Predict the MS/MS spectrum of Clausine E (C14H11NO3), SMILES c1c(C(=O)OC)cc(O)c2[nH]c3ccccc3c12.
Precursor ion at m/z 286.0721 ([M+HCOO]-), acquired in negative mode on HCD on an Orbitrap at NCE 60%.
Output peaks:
157.0528:15 181.0523:100 184.0392:16 240.0657:30[C14H10NO3-]
